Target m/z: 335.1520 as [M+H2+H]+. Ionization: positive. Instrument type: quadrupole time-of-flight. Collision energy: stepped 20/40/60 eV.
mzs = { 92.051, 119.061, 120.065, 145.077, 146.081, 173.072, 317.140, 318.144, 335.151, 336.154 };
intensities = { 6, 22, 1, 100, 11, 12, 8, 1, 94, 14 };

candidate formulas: C16H20N4O2S (-4.9 ppm), C11H20N6O4S (+7.2 ppm), C14H17ClN8 (+7.8 ppm); 67 CHNOPSFCl formulas within 10 ppm
formula: C16H20N4O2S
smiles: COCc1ncsc1C(=O)N1CCN(c2cc(C)ccn2)CC1
